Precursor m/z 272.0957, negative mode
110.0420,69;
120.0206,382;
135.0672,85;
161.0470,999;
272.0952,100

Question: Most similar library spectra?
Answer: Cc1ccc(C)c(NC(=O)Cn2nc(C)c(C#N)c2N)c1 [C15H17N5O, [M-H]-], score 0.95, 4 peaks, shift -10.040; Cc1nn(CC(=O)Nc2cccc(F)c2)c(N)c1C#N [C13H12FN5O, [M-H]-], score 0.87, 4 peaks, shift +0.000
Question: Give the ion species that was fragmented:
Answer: [M-H]-
Question: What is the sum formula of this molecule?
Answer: C13H12FN5O
Question: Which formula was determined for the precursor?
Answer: C13H11FN5O-
Question: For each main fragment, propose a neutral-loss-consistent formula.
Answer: 161.0470 C7H5N4O-; 135.0672 C6H7N4-; 110.0420 C6H5FN-
Question: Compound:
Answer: 2-(5-amino-4-cyano-3-methyl-1H-pyrazol-1-yl)-N-(4-fluorophenyl)acetamide
Question: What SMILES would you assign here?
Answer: Cc1nn(CC(=O)Nc2ccc(F)cc2)c(N)c1C#N
Question: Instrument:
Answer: Bruker timsTOF Pro 2
Question: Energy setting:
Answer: 20 eV
Question: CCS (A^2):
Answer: 162.5
